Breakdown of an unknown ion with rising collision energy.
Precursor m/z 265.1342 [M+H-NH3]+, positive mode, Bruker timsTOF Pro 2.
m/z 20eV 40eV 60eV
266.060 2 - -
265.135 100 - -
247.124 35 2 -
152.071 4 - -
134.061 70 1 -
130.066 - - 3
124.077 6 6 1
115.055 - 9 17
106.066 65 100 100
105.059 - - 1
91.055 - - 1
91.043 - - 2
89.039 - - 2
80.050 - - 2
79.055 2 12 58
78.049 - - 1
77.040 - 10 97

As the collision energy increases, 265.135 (C17H17N2O+) gives way to 106.066 (C7H8N+) as the dominant ion.
{"fragments": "247.124 C17H15N2+; 134.061 C8H8NO+; 115.055 C9H7+; 106.066 C7H8N+; 79.055 C6H7+; 77.040 C6H5+", "formula": "C17H19N3O", "smiles": "Cc1cnc(C(=O)NC2Cc3ccccc3C2N)c(C)c1"}
